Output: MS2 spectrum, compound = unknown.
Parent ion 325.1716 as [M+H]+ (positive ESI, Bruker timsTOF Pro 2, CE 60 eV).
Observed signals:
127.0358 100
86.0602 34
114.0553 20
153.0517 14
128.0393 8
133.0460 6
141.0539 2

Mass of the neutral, [M+H]+ basis: 325.1716 - 1.0073 = 324.1643 Da
32 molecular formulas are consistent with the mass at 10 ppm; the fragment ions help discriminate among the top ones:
C11H24N4O7 -0.5 ppm, 91%
C17H22F2N2O2 -1.9 ppm, 99%
C10H19F3N8O +2.9 ppm, 76%
C13H18F2N8 +6.4 ppm, 62%
Best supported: C17H22F2N2O2, mass error -1.9 ppm, RDBE 7.
Product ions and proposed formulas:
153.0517 C9H7F2+, loss of C8H16N2O2
127.0358 C7H5F2+, loss of C10H18N2O2
114.0553 C5H8NO2+, loss of C12H15F2N
86.0602 C4H8NO+, loss of C13H15F2NO
Bond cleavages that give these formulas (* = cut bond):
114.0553 *C(=O)CN(C)C(C)=O
86.0602 *CN(C)C(C)=O
ID: CC(=O)N(C)CC(=O)NCC1(c2c(F)cccc2F)CCCC1  FORMULA: C17H22F2N2O2
